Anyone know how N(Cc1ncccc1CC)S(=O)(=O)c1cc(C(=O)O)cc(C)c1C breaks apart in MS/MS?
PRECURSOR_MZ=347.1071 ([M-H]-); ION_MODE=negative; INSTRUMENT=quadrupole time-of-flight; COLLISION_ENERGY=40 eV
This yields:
>30%: 184.0433 [C8H10NO2S-]
5-30%: 135.0925 [C8H11N2-], 120.0811 [C8H10N-], 199.0545 [C8H11N2O2S-]
<5%: 79.9808 [H2NO2S-], 63.9612 [O2S-], 149.0611 [C9H9O2-], 106.0658 [C7H8N-]
CCS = 195.7
